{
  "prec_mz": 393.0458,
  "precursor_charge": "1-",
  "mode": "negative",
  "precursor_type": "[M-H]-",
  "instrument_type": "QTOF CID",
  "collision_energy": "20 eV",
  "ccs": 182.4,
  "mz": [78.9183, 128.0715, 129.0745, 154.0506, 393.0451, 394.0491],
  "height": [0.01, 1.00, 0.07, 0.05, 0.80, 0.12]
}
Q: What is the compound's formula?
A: C17H19BrN2O4
Q: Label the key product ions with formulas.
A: 154.0506 C7H8NO3-; 128.0715 C6H10NO2-
Q: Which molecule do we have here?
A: 2-{[1-(2-bromophenyl)-2-oxopyrrolidin-3-yl]formamido}-2-cyclopropylpropanoic acid
Q: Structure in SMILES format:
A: CC(NC(=O)C1CCN(c2ccccc2Br)C1=O)(C(=O)O)C1CC1
